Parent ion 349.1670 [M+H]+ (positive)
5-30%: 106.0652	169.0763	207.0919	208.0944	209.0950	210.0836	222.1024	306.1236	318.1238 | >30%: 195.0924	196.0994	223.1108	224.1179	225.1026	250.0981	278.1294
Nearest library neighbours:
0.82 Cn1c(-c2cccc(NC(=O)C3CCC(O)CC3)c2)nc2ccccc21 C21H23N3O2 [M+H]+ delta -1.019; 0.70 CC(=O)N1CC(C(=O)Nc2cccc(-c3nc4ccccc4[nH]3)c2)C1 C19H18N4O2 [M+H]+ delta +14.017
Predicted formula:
C20H20N4O2
Assigned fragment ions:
306.1236 C18H16N3O2+, 278.1294 C17H16N3O+, 250.0981 C15H12N3O+, 224.1179 C14H14N3+, 207.0919 C14H11N2+, 195.0924 C13H11N2+, 169.0763 C11H9N2+, 106.0652 C7H8N+
Groups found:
amide; lactam; benzene ring; imidazole
Proposed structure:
CN1CC(C(=O)Nc2ccc(-c3nc4ccccc4n3C)cc2)CC1=O
MS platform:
Bruker timsTOF Pro 2
Collision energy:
60 eV
CCS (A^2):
194.4
